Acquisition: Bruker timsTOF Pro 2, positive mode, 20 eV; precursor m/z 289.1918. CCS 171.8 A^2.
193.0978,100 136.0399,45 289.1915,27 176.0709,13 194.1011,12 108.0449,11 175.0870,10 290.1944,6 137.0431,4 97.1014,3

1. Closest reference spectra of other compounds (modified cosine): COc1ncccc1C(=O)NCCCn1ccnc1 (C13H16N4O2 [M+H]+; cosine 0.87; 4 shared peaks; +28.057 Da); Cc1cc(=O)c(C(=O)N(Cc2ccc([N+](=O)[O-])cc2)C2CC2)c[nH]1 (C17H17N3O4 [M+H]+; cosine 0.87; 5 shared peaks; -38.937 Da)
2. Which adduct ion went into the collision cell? [M+H]+
3. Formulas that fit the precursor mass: C14H25FN2O3 (-1.4 ppm), C17H24N2O2 (+2.6 ppm), C15H29O3P (-3.2 ppm); 11 CHNOPSFCl formulas within 10 ppm
4. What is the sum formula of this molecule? C17H24N2O2
5. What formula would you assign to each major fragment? 193.0978 C10H13N2O2+; 176.0709 C10H10NO2+; 136.0399 C7H6NO2+
6. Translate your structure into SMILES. Cc1cc(O)nc(C(=O)N(C2CCC(C)CC2)C2CC2)c1
